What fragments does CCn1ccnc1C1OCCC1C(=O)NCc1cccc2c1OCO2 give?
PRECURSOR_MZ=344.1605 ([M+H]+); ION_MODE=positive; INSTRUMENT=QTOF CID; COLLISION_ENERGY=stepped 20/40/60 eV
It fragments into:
121.0769|15
125.0717|5
135.0449|27
137.1080|12
149.1083|10
167.1188|52
193.0980|37
344.1614|100
Ion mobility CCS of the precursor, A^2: 181.8
